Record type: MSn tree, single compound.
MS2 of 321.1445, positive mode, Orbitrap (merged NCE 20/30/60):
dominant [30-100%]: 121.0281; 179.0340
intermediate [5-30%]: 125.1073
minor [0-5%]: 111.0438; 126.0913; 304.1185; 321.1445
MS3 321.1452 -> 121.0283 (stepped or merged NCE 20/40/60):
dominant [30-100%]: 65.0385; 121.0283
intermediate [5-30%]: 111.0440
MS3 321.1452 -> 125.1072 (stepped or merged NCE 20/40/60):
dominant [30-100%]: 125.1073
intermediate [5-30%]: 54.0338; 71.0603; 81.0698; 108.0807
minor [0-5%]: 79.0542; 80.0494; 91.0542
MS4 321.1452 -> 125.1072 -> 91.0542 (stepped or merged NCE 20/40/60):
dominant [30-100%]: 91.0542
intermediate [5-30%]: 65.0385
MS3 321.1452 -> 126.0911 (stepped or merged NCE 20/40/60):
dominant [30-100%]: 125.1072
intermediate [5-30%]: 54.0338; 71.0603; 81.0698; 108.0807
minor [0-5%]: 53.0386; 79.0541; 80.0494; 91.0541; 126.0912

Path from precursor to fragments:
C16H21N2O5+ -(C9H16N2O3)-> C7H5O2+
C16H21N2O5+ -(C9H8O5)-> C7H13N2+ -(H6N2)-> C7H7+
C16H21N2O5+ -(C9H9NO4)-> C7H12NO+
Adduct	[M+H]+
Formula	C16H20N2O5
Smiles	NC(=O)C1CCCC(NC(=O)c2ccc(OCC(=O)O)cc2)C1
